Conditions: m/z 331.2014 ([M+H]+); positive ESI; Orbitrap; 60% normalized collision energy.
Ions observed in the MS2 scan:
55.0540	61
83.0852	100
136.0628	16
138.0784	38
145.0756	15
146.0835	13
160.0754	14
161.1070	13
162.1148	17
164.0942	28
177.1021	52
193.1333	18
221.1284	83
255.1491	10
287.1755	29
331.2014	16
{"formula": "C19H26N2O3", "smiles": "COc1cc(NC(=O)C2CCCCC2)ccc1N1CCCCC1=O"}
